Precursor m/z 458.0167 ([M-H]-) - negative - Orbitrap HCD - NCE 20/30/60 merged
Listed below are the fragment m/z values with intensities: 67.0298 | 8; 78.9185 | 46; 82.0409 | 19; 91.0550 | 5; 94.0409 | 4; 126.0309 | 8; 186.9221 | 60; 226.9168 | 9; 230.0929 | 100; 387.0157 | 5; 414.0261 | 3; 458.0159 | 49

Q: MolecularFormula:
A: C20H18BrN3O3S
Q: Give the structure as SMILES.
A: O=C(CSc1ccc(Br)cc1)Nc1cn(CCc2ccccc2)nc1C(=O)O
